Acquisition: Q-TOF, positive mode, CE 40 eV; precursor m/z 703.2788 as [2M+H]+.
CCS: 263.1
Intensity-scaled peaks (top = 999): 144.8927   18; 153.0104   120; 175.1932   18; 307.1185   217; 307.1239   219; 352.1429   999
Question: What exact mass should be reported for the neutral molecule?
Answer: 351.1350
Question: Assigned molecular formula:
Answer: C17H22ClN3O3
Question: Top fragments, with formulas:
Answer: 352.1429 C17H23ClN3O3+, 153.0104 C8H6ClO+
Question: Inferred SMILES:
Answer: Cc1cccc(C(=O)N2CCN(C3(C(N)=O)CCOC3)CC2)c1Cl
Question: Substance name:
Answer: 3-[4-(2-chloro-3-methylbenzoyl)piperazin-1-yl]oxolane-3-carboxamide
